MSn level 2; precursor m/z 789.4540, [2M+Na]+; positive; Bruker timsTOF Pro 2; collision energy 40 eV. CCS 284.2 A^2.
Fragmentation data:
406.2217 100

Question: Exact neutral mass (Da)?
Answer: 383.2321
Question: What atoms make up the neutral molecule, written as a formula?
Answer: C21H29N5O2
Question: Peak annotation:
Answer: 406.2217 C21H29N5NaO2+
